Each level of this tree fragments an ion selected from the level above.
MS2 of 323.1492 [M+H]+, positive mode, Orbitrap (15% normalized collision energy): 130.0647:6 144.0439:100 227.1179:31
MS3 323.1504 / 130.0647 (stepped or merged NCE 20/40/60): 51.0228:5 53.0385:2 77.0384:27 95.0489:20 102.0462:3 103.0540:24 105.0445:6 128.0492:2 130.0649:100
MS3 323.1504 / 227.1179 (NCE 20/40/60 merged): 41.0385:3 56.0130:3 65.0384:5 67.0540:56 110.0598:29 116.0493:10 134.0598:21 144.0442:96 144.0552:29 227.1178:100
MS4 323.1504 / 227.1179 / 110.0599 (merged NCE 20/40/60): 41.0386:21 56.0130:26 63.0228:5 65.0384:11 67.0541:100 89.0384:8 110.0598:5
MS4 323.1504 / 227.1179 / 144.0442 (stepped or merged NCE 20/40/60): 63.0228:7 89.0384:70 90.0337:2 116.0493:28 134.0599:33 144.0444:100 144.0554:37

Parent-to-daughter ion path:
C18H19N4O2+, minus C4H4N2O gives C14H15N2O+, minus C8H7N gives C6H8NO+
C18H19N4O2+, minus C4H4N2O gives C14H15N2O+, minus C5H9N gives C9H6NO+
{"formula": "C18H18N4O2", "smiles": "O=C(c1ccc2[nH]ccc2c1)N1CCC(Oc2cccnn2)CC1"}
